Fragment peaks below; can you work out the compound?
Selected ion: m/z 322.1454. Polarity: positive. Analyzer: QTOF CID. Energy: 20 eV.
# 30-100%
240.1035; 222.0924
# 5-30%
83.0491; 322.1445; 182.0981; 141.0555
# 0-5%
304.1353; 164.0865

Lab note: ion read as [M+H]+, so M = 322.1454 - 1.0073 = 321.1381 Da.
Within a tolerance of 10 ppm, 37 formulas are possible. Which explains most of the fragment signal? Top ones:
C17H20FNO4 +1.5 ppm, 100%
C13H19N7OS +2.9 ppm, 100%
C10H17F2N7O3 +6.3 ppm, 100%
C12H23N3O5S +7.1 ppm, 100%
C17H20FNO4 and C13H19N7OS explain the fragments about equally well. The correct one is C17H20FNO4 (+1.5 ppm, RDBE 8).
Fragment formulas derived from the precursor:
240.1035 C12H15FNO3+, loss of C5H6O
222.0924 C12H13FNO2+, loss of C5H8O2
182.0981 C10H13FNO+, loss of C7H8O3
83.0491 C5H7O+, loss of C12H14FNO3
Suggested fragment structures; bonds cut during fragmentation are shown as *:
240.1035 *OCC(=O)N1CCOC(c2ccc(F)cc2)C1
222.0924 *CC(=O)N1CCOC(c2ccc(F)cc2)C1
182.0981 *N1CCOC(c2ccc(F)cc2)C1
83.0491 *C(=O)C1CCC1
Confirmed: O=C(OCC(=O)N1CCOC(c2ccc(F)cc2)C1)C1CCC1 (C17H20FNO4).
WARNING: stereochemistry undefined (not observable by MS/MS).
